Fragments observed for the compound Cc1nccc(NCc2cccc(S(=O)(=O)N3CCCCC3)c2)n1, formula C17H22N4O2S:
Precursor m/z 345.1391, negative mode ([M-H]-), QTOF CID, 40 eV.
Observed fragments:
# mz,Intensity,assignment
63.9621,6,O2S-
64.9708,4,HO2S-
108.0555,4,C5H6N3-
148.0439,100,C5H10NO2S-
197.0946,18,
197.0996,7,
198.1021,5,C12H12N3-
345.1399,13,C17H21N4O2S-
